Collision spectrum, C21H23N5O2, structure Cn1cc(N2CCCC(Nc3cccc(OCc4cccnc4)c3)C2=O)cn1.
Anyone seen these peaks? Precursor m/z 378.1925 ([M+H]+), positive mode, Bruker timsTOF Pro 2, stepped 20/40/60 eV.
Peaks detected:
378.193	62 [C21H24N5O2+]
286.143	5 [C15H18N4O2+]
253.134	15 [C16H17N2O+]
201.103	2 [C12H13N2O+]
161.084	13 [C8H9N4+]
160.078	4 [C10H10NO+]
150.103	100 [C8H12N3+]
149.095	3
148.083	5
146.060	3 [C9H8NO+]
133.089	4 [C9H11N+]
110.072	2 [C5H8N3+]
108.056	11 [C5H6N3+]
93.058	9 [C6H7N+]
92.050	9 [C6H6N+]
